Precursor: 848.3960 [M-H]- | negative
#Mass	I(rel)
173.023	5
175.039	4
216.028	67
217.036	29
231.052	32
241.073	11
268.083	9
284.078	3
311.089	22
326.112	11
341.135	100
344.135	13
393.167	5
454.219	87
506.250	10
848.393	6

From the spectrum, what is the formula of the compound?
C42H51N13O7
Parent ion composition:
C42H50N13O7-
How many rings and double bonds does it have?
24
Proposed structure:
CCn1nc(C)cc1C(=O)Nc1nc2cc(C(N)=O)cc(OC)c2n1CC=CCn1c(NC(=O)c2cc(C)nn2CC)nc2cc(C(N)=O)cc(OCCCN3CCOCC3)c21
Common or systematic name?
diABZI STING agonist-1
Instrument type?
Orbitrap ID-X, MSn scans merged into one pseudo-MS2
Collision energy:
stepped or merged NCE 20/30/40/60
